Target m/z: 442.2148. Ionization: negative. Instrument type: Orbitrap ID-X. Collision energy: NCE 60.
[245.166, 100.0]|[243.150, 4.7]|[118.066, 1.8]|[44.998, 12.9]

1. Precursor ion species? [M+HCOO]-
2. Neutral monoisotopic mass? 397.2166
3. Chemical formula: C23H28FN3O2
4. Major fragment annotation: 245.166 C15H21N2O-; 243.150 C15H19N2O-
5. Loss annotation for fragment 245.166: C9H8FNO3
6. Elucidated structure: Cc1ccc(CNC(=O)C2(C)CCN(C(=O)Nc3ccc(C)c(F)c3)CC2)cc1
7. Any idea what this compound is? N1-(3-FLUORO-4-METHYLPHENYL)-4-METHYL-N4-[(4-METHYLPHENYL)METHYL]PIPERIDINE-1,4-DICARBOXAMIDE
